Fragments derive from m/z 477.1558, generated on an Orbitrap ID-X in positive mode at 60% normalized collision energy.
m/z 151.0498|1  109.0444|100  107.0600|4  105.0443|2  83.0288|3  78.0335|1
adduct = [M+H]+
formula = C25H21FN4O5
fragments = 109.0444 C7H6F+
smiles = CCOC(=O)c1ccccc1NC(=O)Cn1c(=O)n(Cc2ccc(F)cc2)c(=O)c2ncccc21
